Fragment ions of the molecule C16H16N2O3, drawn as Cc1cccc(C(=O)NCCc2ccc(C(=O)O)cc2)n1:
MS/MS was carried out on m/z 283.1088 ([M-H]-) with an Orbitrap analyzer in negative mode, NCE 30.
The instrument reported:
(41.9981, 18) = CNO-
(92.0501, 23) = C6H6N-
(135.0559, 100) = C7H7N2O-
(239.1185, 8) = C15H15N2O-
(283.1083, 7) = C16H15N2O3-
